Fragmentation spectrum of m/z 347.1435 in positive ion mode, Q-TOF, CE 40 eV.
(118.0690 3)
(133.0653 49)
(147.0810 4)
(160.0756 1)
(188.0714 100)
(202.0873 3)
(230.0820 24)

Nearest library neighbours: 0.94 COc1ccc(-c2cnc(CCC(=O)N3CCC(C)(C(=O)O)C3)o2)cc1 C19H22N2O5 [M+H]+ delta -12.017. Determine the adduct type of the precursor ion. [M+H]+. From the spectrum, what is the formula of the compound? C18H22N2O3S. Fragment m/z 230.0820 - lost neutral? C5H11NS. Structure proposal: c1cc(-c2cnc(CCC(=O)N3CCCSCC3)o2)ccc1OC.
